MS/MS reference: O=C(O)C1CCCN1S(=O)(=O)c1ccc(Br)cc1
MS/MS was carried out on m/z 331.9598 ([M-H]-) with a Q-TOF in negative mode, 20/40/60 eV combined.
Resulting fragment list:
78.919  39 (Br-) | 154.951  29 (C6H4Br-) | 218.912  100 (C6H4BrO2S-) | 331.960  15 (C11H11BrNO4S-)
Collision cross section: 163.6
